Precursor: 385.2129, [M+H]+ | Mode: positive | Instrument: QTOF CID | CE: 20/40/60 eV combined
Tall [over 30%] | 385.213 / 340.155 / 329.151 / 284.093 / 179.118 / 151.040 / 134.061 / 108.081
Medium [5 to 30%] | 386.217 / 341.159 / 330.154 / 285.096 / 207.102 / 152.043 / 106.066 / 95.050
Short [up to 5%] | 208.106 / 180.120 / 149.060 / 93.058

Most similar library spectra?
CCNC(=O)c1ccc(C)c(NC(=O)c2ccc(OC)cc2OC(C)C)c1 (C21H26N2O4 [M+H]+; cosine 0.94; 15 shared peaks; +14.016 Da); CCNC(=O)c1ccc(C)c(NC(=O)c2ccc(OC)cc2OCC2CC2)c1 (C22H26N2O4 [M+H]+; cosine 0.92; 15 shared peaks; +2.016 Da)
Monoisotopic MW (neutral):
384.2049
Which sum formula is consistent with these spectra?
C22H28N2O4
What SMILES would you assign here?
CCNC(=O)c1ccc(C)c(NC(=O)c2ccc(OC)cc2OCC(C)C)c1
Proposed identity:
N-ethyl-3-[4-methoxy-2-(2-methylpropoxy)benzamido]-4-methylbenzamide
